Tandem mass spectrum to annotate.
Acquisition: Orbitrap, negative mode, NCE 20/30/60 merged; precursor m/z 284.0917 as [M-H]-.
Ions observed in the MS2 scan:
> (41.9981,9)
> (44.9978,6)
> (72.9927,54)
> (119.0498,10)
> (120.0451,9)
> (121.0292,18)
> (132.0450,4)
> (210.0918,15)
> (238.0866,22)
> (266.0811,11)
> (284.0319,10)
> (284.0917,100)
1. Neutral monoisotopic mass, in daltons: 285.1001
2. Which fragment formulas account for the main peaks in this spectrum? 266.0811 C16H12NO3-; 238.0866 C15H12NO2-; 210.0918 C14H12NO-; 119.0498 C8H7O-; 72.9927 C2HO3-
3. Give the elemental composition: C16H15NO4
4. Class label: Benzenoids > Benzene and substituted derivatives > Benzoic acids and derivatives
5. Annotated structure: c1cccc(C(=O)NC(c2ccccc2)C(O)C(=O)O)c1
